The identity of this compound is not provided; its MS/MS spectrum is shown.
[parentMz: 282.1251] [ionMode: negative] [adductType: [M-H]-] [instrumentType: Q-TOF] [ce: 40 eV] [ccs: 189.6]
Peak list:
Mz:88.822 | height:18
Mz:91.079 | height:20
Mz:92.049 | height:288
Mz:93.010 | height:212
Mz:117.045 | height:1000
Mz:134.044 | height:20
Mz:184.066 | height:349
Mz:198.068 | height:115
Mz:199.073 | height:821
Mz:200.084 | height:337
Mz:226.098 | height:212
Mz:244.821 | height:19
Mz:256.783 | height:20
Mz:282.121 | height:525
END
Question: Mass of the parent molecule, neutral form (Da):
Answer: 283.1321
Question: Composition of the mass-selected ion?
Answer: C16H16N3O2-
Question: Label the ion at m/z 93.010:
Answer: C4HN2O-
Question: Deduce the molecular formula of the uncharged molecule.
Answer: C16H17N3O2
Question: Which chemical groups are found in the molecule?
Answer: amide; benzene ring; pyrimidine
Question: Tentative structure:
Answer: Cc1cc(=O)[nH]c(-c2ccc(NC(=O)C3(C)CC3)cc2)n1
